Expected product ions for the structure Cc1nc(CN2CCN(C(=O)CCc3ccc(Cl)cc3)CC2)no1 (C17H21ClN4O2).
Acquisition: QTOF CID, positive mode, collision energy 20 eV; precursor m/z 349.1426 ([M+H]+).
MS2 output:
99.093 6 C5H11N2+
183.125 9 C8H15N4O+
265.111 100 C14H18ClN2O+
349.143 24 C17H22ClN4O2+
